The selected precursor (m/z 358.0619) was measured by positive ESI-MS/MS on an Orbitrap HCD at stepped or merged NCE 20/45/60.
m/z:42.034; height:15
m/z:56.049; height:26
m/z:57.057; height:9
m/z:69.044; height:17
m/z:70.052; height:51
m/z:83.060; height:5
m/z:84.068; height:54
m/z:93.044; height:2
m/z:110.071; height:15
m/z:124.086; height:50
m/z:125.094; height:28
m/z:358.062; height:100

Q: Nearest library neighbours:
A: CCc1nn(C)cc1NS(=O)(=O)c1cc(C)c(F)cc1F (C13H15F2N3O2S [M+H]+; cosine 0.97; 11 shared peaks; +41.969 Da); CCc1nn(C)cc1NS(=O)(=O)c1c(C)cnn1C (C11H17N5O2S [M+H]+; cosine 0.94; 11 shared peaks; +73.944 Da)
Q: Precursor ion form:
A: [M+H]+
Q: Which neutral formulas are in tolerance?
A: C12H18ClF2N3OS2 (-0.5 ppm), C14H16ClN3O4S (-1.1 ppm), C11H19NO8S2 (-1.6 ppm), C9H16ClF4N3O3S (+2.6 ppm), C15H8F5N3O2 (+2.7 ppm); 68 CHNOPSFCl formulas within 5 ppm
Q: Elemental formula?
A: C14H16ClN3O4S
Q: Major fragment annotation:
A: 125.094 C6H11N3+, 124.086 C6H10N3+, 110.071 C5H8N3+
Q: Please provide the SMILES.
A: CCc1nn(C)cc1NS(=O)(=O)c1cc2c(cc1Cl)OCCO2
